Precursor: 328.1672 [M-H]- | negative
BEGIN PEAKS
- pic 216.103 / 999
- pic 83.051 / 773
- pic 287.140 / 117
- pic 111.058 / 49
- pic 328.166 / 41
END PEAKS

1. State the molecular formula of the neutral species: C18H23N3O3
2. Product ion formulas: 287.140 C16H19N2O3-, 216.103 C13H14NO2-, 83.051 C5H7O-
3. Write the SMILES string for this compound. Cc1noc(C)c1NC(=O)NC(c1ccccc1)C1(CO)CCC1
4. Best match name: 3-(3,5-dimethyl-1,2-oxazol-4-yl)-1-{[1-(hydroxymethyl)cyclobutyl](phenyl)methyl}urea
5. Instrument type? Bruker timsTOF Pro 2
6. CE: stepped 20/40/60 eV
7. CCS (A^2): 183.0
